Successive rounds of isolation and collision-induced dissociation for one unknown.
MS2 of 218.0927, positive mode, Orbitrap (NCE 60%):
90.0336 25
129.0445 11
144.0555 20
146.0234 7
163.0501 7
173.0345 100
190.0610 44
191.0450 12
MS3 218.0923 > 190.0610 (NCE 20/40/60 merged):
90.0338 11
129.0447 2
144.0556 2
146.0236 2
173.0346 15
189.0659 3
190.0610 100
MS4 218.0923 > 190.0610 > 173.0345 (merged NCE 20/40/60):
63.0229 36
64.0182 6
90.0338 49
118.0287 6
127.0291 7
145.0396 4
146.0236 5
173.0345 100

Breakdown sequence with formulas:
C11H12N3O2+ -(C2H4)-> C9H8N3O2+ -(H3N)-> C9H5N2O2+
1. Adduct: [M+H]+
2. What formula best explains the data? C11H11N3O2
3. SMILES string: CCNc1ncnc2cc(C(=O)O)ccc12
4. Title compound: 4-(ethylamino)quinazoline-7-carboxylic acid
